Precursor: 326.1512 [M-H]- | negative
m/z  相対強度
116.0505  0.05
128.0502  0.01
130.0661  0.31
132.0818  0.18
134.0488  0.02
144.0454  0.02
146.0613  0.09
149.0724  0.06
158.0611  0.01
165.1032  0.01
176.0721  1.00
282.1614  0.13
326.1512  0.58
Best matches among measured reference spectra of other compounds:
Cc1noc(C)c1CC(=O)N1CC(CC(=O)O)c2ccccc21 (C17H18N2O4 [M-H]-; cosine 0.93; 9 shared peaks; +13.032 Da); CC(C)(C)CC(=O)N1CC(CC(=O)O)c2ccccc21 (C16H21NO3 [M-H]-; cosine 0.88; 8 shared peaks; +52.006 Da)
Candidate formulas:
C18H21N3O3 (+0.6 ppm), C10H25N5O5S (+2.6 ppm), C16H18FN7 (-7.0 ppm); 37 CHNOPSFCl formulas within 10 ppm
Identify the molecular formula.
C18H21N3O3
Give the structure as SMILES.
c1(C)nn(C)c(C)c1CC(=O)N1CC(CC(=O)O)c2ccccc21
MS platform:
Bruker timsTOF Pro 2
Collision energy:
stepped 20/40/60 eV
CCS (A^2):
176.2
